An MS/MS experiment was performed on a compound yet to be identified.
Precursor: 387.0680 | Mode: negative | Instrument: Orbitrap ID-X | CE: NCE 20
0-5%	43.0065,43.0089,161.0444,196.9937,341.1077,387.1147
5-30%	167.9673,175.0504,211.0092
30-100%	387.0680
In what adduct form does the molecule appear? [M-H]-
MONOISOTOPIC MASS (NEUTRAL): 388.0761
Precursor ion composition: C18H16ClN4O2S-
Note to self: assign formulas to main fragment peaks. 167.9673 C7H3ClNS-
Annotation, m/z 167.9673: C7H3ClNS-
Neutral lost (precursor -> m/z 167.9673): C11H13N3O2
Provide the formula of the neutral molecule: C18H17ClN4O2S
From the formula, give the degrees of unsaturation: 12
Substructure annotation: amide, benzene ring, thiazole, aryl chloride
Annotation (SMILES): CC(=O)Nc1ccc(NC(=O)CN(C)c2nc3c(Cl)cccc3s2)cc1
